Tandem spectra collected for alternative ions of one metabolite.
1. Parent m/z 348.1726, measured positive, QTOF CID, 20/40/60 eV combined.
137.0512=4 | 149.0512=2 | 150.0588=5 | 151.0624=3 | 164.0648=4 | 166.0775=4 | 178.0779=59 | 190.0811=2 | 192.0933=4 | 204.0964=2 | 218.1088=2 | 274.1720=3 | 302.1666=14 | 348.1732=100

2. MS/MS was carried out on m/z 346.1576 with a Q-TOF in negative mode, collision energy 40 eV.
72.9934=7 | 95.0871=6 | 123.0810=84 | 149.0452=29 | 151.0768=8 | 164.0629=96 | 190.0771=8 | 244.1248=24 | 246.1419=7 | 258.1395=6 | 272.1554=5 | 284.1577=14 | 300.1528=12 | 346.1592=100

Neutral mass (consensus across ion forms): 347.1653 from 348.1726 as [M+H]+; 347.1649 from 346.1576 as [M-H]-
FORMULA: C18H22FN3O3
FRAGMENTS: from the [M-H]- precursor, 300.1528 C17H19FN3O-; 284.1577 C17H19FN3-; 244.1248 C14H15FN3-; 164.0629 C8H7FN3-; 123.0810 C8H11O-
SMILES: Cn1c(N2CCC(C3CCC(C(=O)O)O3)CC2)nc2c(F)cccc21
